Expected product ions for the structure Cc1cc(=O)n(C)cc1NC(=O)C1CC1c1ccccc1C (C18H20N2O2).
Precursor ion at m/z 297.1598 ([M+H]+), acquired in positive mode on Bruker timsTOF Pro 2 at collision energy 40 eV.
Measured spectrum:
strong (>30%): 139.087 [C7H11N2O+] 165.067 [C8H9N2O2+]
medium (5-30%): 124.064 [C6H8N2O+] 131.086 [C10H11+] 138.080 [C7H10N2O+] 140.072 141.071 [C11H9+] 144.058 [C10H8O+] 297.160 [C18H21N2O2+]
weak (<5%): 94.066 [C6H8N+] 121.077 [C7H9N2+] 159.081 [C11H11O+]
